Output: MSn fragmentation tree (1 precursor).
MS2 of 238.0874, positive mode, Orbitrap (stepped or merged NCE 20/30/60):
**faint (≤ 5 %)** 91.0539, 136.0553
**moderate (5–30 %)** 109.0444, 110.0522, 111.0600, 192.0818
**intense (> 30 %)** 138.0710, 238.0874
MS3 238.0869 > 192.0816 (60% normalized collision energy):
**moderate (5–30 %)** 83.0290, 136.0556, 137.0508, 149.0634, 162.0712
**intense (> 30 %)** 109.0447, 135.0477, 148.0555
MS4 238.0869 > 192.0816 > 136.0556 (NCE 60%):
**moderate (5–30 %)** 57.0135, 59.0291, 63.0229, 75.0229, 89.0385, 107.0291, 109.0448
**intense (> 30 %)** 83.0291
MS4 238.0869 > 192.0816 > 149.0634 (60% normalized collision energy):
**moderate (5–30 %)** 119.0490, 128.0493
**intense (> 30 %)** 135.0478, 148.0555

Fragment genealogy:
C12H13FNO3+ -(CH2O2)-> C11H11FNO+ -(C3H4O)-> C8H7FN+
C12H13FNO3+ -(CH2O2)-> C11H11FNO+ -(C2H3O)-> C9H8FN+
ADDUCT	[M+H]+
FORMULA	C12H12FNO3
SMILES	Cc1cc(N2CC(C(=O)O)CC2=O)ccc1F
NAME	1-(4-fluoro-3-methylphenyl)-5-oxopyrrolidine-3-carboxylic acid
